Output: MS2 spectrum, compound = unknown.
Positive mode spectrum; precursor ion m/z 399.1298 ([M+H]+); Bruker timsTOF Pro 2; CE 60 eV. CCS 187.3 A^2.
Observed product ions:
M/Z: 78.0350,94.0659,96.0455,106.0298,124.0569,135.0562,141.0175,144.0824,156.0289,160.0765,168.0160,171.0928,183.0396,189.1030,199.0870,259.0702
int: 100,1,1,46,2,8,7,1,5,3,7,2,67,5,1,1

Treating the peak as [M+H]+ leaves a neutral of 399.1298 - 1.0073 = 398.1225 Da.
Accurate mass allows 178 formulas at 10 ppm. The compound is C20H19FN4O2S (+3.1 ppm, 13 rings plus double bonds).
Product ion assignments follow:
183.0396 C8H8FN2S+, loss of C12H12N2O2
168.0160 C7H5FN2S+, loss of C13H15N2O2
Proposed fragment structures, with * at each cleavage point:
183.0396 *Nc1nc2c(C)c(F)ccc2s1
168.0160 *Nc1nc2c(*)c(F)ccc2s1
It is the C20H19FN4O2S compound drawn as c12ccc(F)c(C)c1nc(NC(=O)C1CCN(C(=O)c3ccccn3)CC1)s2.
